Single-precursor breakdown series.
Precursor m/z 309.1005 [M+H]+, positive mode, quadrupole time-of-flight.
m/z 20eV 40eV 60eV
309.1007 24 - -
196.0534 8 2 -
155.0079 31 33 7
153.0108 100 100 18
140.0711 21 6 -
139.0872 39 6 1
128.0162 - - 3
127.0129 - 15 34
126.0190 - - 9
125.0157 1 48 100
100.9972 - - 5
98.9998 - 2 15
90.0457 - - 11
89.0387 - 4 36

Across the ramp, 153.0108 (C8H6ClO+) is the base peak at the low end and 125.0157 (C7H6Cl+) at the high end.
{"fragments": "153.0108 C8H6ClO+; 140.0711 C7H10NO2+; 139.0872 C7H11N2O+; 125.0157 C7H6Cl+; 89.0387 C7H5+", "formula": "C15H17ClN2O3", "smiles": "Cc1cc(C(=O)NCCN2C(=O)CCCC2=O)ccc1Cl"}
